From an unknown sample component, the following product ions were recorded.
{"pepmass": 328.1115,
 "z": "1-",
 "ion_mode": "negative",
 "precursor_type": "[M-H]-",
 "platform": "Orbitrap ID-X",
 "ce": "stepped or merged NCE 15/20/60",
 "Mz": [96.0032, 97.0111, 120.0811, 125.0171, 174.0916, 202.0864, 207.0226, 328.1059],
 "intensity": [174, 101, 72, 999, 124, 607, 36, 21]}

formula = C17H19N3O2S
smiles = Cc1ccc(NC(=O)CCC(=O)NN=Cc2cccs2)cc1C
